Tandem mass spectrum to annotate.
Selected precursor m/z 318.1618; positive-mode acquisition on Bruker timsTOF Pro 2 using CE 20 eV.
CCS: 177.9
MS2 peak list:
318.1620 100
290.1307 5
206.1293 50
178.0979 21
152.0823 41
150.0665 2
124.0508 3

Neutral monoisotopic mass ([M+H]+): 318.1618 - 1.0073 = 317.1545 Da
Formula: C17H20FN3O2, +1.8 ppm, RDBE 9 (one of 29 candidates at 10 ppm).
Fragment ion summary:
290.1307 C15H17FN3O2+, loss of ethylene (C2H4)
206.1293 C11H16N3O+, loss of C6H5FO
178.0979 C9H12N3O+, loss of C8H9FO
152.0823 C7H10N3O+, loss of C10H11FO
124.0508 C5H6N3O+, loss of C12H15FO
Structural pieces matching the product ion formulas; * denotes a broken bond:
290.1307 *Oc1nccnc1N1CCC(Oc2ccc(F)cc2)CC1
206.1293 *C1CCN(c2nccnc2OCC)CC1
Structure: CCOc1nccnc1N1CCC(Oc2ccc(F)cc2)CC1 (C17H20FN3O2).
Other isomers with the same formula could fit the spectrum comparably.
